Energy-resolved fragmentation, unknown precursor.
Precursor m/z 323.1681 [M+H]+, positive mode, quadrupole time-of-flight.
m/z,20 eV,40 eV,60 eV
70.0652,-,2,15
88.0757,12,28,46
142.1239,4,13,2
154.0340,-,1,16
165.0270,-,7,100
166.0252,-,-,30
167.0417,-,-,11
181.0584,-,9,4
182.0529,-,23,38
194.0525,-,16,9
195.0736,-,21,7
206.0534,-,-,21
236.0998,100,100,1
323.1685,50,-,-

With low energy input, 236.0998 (C12H12F2N3+) is the prominent product ion; with high energy input, 165.0270 (C8H3F2N2+) is.
{"formula": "C16H20F2N4O", "smiles": "CC(C)(CNc1cnc2cc(F)c(F)cc2n1)N1CCOCC1"}
